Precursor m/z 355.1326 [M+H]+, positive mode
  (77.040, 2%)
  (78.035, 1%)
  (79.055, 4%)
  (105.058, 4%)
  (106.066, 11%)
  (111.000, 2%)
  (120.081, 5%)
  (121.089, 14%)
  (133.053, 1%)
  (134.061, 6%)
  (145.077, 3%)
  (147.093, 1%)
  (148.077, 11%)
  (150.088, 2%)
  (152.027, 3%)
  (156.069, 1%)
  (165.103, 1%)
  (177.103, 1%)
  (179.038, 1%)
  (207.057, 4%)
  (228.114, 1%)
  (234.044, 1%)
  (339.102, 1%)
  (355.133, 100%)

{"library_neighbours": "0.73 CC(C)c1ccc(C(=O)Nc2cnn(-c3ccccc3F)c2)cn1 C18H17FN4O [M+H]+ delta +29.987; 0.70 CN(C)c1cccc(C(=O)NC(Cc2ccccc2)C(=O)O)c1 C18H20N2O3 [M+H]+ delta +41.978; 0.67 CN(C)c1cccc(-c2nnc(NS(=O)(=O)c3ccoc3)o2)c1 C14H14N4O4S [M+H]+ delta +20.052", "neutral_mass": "354.1247", "formula": "C19H19ClN4O", "fragments": "148.077 C9H10NO+; 134.061 C8H8NO+; 121.089 C8H11N+; 120.081 C8H10N+; 106.066 C7H8N+", "smiles": "Cc1c(NC(=O)c2ccc(C(C)C)nc2)cnn1-c1cccc(Cl)c1", "name": "N-[1-(3-chlorophenyl)-5-methyl-1H-pyrazol-4-yl]-6-(propan-2-yl)pyridine-3-carboxamide", "instrument": "Bruker timsTOF Pro 2", "collision_energy": "20/40/60 eV combined", "ccs": "192.1"}
